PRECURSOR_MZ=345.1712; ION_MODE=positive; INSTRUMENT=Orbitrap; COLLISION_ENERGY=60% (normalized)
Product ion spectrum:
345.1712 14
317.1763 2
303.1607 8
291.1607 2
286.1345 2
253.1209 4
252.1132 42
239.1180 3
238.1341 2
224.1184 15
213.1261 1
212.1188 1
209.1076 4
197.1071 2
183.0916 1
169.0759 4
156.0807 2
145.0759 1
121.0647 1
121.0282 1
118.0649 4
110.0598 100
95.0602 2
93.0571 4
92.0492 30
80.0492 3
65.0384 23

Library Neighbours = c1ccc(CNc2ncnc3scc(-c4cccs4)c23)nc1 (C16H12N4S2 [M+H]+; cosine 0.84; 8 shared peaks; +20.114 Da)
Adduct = [M+H]+
Neutral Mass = 344.1637
Formula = C21H20N4O
Fragments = 252.1132 C15H14N3O+, 224.1184 C14H14N3+, 92.0492 C6H6N+
Rdbe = 14
Smiles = Cc1ccc(-c2nc(C)c3c(n2)N(Cc2ccccn2)C(=O)CC3)cc1
